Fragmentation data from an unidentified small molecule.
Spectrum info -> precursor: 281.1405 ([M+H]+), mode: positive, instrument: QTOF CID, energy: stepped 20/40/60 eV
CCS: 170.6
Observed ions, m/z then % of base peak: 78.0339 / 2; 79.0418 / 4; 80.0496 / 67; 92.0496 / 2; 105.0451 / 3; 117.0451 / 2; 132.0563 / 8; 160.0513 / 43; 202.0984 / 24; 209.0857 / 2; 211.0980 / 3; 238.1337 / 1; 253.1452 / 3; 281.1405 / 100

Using [M+H]+, the arithmetic 281.1405 - 1.0073 gives 280.1332 Da for M.
Against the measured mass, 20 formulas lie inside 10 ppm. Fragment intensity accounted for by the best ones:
C13H17FN4O2 -1.2 ppm, 96%
C8H18ClFN8 +1.9 ppm, 85%
C16H16N4O +2.9 ppm, 98%
C13H20N4OS -9.1 ppm, 96%
Formula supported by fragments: C16H16N4O, +2.9 ppm, RDBE 11.
Fragment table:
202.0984 C11H12N3O+, loss of C5H5N
160.0513 C8H6N3O+, loss of C8H11N
132.0563 C7H6N3+, loss of C9H11NO
105.0451 C6H5N2+, loss of C10H12N2O
80.0496 C5H6N+, loss of C11H11N3O
79.0418 C5H5N+, loss of C11H12N3O
Interpreted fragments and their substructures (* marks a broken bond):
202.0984 *C(=O)Nc1nc2ccccc2n1CCC
160.0513 *C(=O)Nc1nc2ccccc2n1*
132.0563 *Nc1nc2ccccc2n1*
80.0496 *c1ccncc1
It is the C16H16N4O compound drawn as N(C(=O)c1ccncc1)c1nc2ccccc2n1CCC.
